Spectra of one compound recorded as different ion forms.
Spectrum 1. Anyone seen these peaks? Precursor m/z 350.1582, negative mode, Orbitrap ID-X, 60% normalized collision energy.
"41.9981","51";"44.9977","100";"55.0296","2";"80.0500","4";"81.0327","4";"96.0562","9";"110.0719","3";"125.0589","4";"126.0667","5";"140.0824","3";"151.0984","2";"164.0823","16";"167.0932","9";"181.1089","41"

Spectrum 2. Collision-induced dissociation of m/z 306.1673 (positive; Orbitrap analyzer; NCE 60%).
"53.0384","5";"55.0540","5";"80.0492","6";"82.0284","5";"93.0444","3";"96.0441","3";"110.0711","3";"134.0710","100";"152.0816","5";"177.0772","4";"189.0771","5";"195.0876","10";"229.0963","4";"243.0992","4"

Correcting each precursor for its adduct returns 305.1600 from 350.1582 as [M+HCOO]-; 305.1600 from 306.1673 as [M+H]+.
{"formula": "C13H19N7O2", "fragments": "from the [M+HCOO]- precursor, 181.1089 C8H13N4O-; 167.0932 C7H11N4O-; 164.0823 C8H10N3O-; 96.0562 C4H6N3-; 41.9981 CNO-", "smiles": "COCc1nc2n(n1)CC(NC(=O)Nc1cnn(C)c1)CC2"}
